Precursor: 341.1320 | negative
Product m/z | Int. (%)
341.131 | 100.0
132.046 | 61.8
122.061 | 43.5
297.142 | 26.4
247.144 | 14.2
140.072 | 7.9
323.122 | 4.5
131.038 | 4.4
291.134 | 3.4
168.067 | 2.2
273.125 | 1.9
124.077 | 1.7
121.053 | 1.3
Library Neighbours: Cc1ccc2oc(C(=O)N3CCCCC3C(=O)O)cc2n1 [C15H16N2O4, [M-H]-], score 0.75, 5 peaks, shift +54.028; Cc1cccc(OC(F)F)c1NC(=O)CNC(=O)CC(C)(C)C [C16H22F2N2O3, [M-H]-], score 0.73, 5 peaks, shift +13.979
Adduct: [M-H]-
Neutral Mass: 342.1391
Candidate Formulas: C16H20F2N2O4 (+0.5 ppm), C11H26N4O4S2 (-0.8 ppm), C17H24FO4P (-1.0 ppm), C7H19F5N8S (+5.6 ppm); 63 CHNOPSFCl formulas within 10 ppm
Formula: C16H20F2N2O4
Precursor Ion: C16H19F2N2O4-
Fragments: 297.142 C15H19F2N2O2-, 247.144 C14H19N2O2-, 140.072 C7H10NO2-, 132.046 C8H6NO-, 122.061 C7H8NO-
Neutral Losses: CO2 (carbon dioxide) to 297.142
Smiles: Cc1ccc(OC(F)F)c(NC(=O)CN2CCCC(C(=O)O)C2)c1
Name: 1-({[2-(difluoromethoxy)-5-methylphenyl]carbamoyl}methyl)piperidine-3-carboxylic acid
Instrument: Bruker timsTOF Pro 2
Collision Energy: 20/40/60 eV combined
Ccs: 177.2
